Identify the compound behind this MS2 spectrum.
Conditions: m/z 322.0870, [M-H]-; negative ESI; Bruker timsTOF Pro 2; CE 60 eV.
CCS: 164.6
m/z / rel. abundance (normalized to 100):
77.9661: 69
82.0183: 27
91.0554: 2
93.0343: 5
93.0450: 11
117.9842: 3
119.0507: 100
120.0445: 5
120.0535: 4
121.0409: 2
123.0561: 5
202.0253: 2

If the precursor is [M-H]-, then M = 322.0870 + 1.0073 = 323.0943 Da.
Candidate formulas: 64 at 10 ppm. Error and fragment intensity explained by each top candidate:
C14H17N3O4S +0.9 ppm, 100%
C9H18ClN7O2S +3.6 ppm, 100%
C11H16ClF2N5O2 -5.5 ppm, 100%
Tie-break: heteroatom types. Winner C14H17N3O4S (+0.9 ppm, RDBE 8); runner-up C9H18ClN7O2S needs more element kinds.
Reading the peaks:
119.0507 C8H7O-, loss of C6H9N3O3S
93.0450 C5H5N2-, loss of C9H11NO4S
93.0343 C6H5O-, loss of C8H11N3O3S
82.0183 C3H2N2O-, loss of C11H14NO3S
77.9661 NO2S-, loss of C14H16N2O2
It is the C14H17N3O4S compound drawn as CC(NS(=O)(=O)c1cnn2c1OCCC2)c1cccc(O)c1.
